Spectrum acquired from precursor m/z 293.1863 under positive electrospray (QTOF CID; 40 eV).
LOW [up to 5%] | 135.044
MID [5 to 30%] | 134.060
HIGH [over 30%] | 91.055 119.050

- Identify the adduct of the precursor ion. [M+H]+
- Major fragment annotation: 134.060 C8H8NO+; 119.050 C8H7O+; 91.055 C7H7+
- Identify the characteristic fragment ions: 91.055 = benzyl/tropylium
- Provide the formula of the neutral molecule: C16H24N2O3
- Report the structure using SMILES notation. CN(C)Cc1cccc(C(=O)NCC2CCC(CO)O2)c1
